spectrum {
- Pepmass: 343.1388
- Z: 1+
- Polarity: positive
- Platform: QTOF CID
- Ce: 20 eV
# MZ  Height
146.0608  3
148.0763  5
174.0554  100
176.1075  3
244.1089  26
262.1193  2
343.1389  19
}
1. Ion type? [M+H]+
2. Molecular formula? C15H17F3N4O2
3. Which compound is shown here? 5-methyl-1-[4-(propan-2-yloxy)phenyl]-N-(2,2,2-trifluoroethyl)-1H-1,2,3-triazole-4-carboxamide
4. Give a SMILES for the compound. Cc1c(C(=O)NCC(F)(F)F)nnn1-c1ccc(OC(C)C)cc1
